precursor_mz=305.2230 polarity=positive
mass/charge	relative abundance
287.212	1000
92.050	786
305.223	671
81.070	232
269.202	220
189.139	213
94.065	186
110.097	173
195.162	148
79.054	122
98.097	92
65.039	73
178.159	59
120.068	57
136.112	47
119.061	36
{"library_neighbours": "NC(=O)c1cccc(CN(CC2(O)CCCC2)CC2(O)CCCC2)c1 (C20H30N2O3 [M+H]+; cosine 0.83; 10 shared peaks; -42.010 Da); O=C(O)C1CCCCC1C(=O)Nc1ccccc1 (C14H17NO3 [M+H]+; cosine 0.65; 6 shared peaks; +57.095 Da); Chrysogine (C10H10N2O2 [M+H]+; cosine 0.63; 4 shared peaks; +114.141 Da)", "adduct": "[M+H]+", "neutral_mass": "304.2151", "candidate_formulas": "C18H28N2O2 (+2.1 ppm), C16H33O3P (-3.3 ppm), C15H32N2O2S (-9.0 ppm); 9 CHNOPSFCl formulas within 10 ppm", "formula": "C18H28N2O2", "precursor_ion": "C18H29N2O2+", "smiles": "OC1(CN(Cc2cccnc2)CC2(O)CCCC2)CCCC1", "instrument": "Bruker timsTOF Pro 2", "collision_energy": "20/40/60 eV combined", "ccs": "172.7"}
